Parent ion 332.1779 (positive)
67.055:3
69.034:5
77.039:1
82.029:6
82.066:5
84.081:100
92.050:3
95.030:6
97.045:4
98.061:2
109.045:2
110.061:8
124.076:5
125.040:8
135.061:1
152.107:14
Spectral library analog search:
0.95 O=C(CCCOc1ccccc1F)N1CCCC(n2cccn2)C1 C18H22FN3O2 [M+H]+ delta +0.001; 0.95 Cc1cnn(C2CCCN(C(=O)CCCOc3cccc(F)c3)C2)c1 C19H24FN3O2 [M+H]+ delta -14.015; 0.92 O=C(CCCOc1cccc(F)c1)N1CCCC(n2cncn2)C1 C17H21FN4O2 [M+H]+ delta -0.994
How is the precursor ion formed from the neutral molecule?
[M+H]+
Molecule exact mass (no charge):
331.1696
Provide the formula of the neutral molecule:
C18H22FN3O2
Which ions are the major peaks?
152.107 C9H14NO+, 110.061 C6H8NO+, 84.081 C5H10N+
Any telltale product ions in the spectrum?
84.081 = tetrahydropyridinium (piperidine type)
Inferred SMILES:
c1cc(OCCCC(=O)N2CCCC(n3cccn3)C2)ccc1F
Instrument:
Bruker timsTOF Pro 2
Collision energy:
60 eV
CCS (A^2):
170.8
